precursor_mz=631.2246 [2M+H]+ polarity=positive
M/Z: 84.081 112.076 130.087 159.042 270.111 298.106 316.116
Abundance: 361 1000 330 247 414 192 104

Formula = C15H16F3NO3
Precursor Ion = C30H33F6N2O6+
Fragments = 316.116 C15H17F3NO3+; 159.042 C8H6F3+; 130.087 C6H12NO2+; 112.076 C6H10NO+; 84.081 C5H10N+
Smiles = O=C(O)C1CCCN(C(=O)Cc2ccc(C(F)(F)F)cc2)C1
Instrument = Bruker timsTOF Pro 2
Collision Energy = 60 eV
Ccs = 226.1
